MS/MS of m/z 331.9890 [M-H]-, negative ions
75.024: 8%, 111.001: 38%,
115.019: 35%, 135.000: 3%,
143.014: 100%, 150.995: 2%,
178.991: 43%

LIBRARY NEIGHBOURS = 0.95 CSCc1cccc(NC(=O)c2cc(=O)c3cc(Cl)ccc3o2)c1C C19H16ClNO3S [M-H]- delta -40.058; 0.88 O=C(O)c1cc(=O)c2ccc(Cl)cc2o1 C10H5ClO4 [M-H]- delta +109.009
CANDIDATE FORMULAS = C16H9Cl2NO3 (+1.0 ppm), C17H4ClF4N (-1.7 ppm), C13H5F5NO2P (-4.6 ppm), C14H6Cl2FN5 (-6.5 ppm), C7H10ClF2N5O2S2 (+9.1 ppm); 97 CHNOPSFCl formulas within 10 ppm
FORMULA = C16H9Cl2NO3
FRAGMENTS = 178.991 C9H4ClO2-, 143.014 C9H3O2-, 115.019 C8H3O-, 111.001 C6H4Cl-, 75.024 C6H3-
SMILES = O=C(Nc1ccccc1Cl)c1cc(=O)c2cc(Cl)ccc2o1
NAME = 6-chloro-N-(2-chlorophenyl)-4-oxo-4H-chromene-2-carboxamide
INSTRUMENT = Bruker timsTOF Pro 2
COLLISION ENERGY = 60 eV
CCS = 173.1
